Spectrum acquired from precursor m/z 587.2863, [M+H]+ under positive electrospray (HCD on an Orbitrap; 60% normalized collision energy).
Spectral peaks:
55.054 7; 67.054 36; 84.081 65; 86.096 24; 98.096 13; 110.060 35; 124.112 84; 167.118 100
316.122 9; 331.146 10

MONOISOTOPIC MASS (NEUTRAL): 586.2791. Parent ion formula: C33H39N4O6+. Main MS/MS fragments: 316.122 C20H16N2O2+, 167.118 C9H15N2O+, 124.112 C8H14N+, 110.060 C6H8NO+, 98.096 C6H12N+, 86.096 C5H12N+, 84.081 C5H10N+, 67.054 C5H7+. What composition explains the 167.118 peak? C9H15N2O+. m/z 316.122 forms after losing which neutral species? C13H23N2O4. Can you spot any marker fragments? 84.081 = tetrahydropyridinium (piperidine type). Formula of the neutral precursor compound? C33H38N4O6. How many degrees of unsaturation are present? 17. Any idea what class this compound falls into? Camptothecins. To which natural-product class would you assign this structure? Alkaloids / Tryptophan alkaloids. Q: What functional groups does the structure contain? lactone; alcohol; tertiary amine; carbamate; benzene ring; pyridine; piperidine. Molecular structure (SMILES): C1CCCCN1C1CCN(C(=O)Oc2ccc3nc4c(c(CC)c3c2)Cn2c-4cc3c(c2=O)COC(=O)C3(O)CC)CC1. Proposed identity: irinotecan.
